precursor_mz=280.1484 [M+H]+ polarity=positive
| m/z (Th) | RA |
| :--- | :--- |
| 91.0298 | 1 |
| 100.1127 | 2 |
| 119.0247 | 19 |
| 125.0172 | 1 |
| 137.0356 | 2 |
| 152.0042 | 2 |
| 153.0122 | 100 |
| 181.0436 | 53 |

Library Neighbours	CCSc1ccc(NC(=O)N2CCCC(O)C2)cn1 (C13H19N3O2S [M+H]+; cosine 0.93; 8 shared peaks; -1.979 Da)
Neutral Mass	279.1405
Candidate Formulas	C11H22FN3O2S (-2.0 ppm), C14H21N3OS (+2.1 ppm), C13H23ClFNO2 (+3.5 ppm); 17 CHNOPSFCl formulas within 10 ppm
Formula	C14H21N3OS
Fragments	181.0436 C8H9N2OS+, 153.0122 C6H5N2OS+, 119.0247 C6H3N2O+
Smiles	CCSc1ccc(NC(=O)N2CCCCCC2)cn1
Instrument	Bruker timsTOF Pro 2
Collision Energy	40 eV
Ccs	172.4
